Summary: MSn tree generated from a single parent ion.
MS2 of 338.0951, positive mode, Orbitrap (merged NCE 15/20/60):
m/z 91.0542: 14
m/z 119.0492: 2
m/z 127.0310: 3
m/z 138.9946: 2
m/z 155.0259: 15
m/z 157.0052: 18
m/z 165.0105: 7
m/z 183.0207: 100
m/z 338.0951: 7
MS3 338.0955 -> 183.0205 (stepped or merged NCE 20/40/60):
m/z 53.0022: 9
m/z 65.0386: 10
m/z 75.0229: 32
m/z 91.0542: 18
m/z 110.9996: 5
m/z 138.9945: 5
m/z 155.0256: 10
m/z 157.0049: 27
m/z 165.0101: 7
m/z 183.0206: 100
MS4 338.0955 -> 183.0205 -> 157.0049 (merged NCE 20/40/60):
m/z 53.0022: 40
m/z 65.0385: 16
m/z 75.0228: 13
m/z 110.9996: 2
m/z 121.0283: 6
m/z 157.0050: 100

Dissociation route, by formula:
C17H18ClFNO3+ -(C8H10FNO)-> C9H8ClO2+ -(C2H2)-> C7H6ClO2+
{"adduct": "[M+H]+", "formula": "C17H17ClFNO3", "smiles": "OC(CNCc1cc(Cl)c2c(c1)OCCO2)c1ccccc1F"}
